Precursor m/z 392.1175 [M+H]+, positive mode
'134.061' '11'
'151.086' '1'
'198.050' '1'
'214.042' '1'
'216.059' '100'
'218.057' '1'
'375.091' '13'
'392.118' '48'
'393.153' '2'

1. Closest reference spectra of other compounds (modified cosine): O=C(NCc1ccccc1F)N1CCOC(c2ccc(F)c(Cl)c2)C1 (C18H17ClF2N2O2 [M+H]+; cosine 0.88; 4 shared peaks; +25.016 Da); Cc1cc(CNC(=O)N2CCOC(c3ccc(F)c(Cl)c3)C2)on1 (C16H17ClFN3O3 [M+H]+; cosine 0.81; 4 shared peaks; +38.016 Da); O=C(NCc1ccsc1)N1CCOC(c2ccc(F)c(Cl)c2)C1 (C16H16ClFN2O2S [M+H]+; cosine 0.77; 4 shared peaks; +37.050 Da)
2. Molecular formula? C19H19ClFN3O3
3. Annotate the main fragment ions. 375.091 C19H17ClFN2O3+, 216.059 C10H12ClFNO+
4. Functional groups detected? amide, urea, benzene ring, morpholine, aryl fluoride, aryl chloride
5. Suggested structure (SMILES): c1(CNC(=O)N2CCOC(c3ccc(F)c(Cl)c3)C2)ccc(C(N)=O)cc1
6. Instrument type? Bruker timsTOF Pro 2
7. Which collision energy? 20 eV
8. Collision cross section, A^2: 248.0
